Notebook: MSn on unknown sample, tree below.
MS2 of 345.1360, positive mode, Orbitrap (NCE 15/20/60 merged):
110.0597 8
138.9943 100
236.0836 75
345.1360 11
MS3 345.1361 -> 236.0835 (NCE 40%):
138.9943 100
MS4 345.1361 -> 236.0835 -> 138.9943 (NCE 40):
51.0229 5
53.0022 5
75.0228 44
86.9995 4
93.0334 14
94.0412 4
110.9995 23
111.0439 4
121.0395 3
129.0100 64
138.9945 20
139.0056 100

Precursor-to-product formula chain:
C19H22ClN2O2+ -(C6H7NO)-> C13H15ClNO+ -(C6H11N)-> C7H4ClO+
ADDUCT: [M+H]+
FORMULA: C19H21ClN2O2
SMILES: Cc1cccnc1OCC1CCN(C(=O)c2ccccc2Cl)CC1
